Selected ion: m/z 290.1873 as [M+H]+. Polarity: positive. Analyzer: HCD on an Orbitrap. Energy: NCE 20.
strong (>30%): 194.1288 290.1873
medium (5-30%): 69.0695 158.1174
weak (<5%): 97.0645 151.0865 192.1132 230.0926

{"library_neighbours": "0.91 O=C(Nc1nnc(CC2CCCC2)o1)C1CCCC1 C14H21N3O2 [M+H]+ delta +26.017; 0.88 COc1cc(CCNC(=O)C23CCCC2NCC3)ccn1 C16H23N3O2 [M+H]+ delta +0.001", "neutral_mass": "289.1790", "candidate_formulas": "C13H24FN3O3 (-0.5 ppm), C9H23N9S (+1.1 ppm), C14H28NO3P (-2.3 ppm), C15H28ClNO2 (-2.9 ppm), C16H23N3O2 (+3.4 ppm)", "formula": "C16H23N3O2", "precursor_ion": "C16H24N3O2+", "fragments": "194.1288 C10H16N3O+; 192.1132 C10H14N3O+; 151.0865 C8H11N2O+; 69.0695 C5H9+", "smiles": "COc1ccc(N2CCN(C(=O)C3CCCC3)CC2)nc1"}
